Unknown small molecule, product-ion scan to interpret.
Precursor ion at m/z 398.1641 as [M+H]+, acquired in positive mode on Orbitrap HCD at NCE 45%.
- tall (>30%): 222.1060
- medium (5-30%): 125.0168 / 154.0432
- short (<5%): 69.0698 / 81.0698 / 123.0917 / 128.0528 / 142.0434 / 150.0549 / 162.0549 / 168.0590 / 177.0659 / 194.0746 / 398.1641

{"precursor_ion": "C20H24N5O2S+", "formula": "C20H23N5O2S", "rdbe": "12", "smiles": "c1(N2CCC(Cn3cnc4cc(OC)ccc4c3=O)CC2)nnc(C2CC2)s1"}
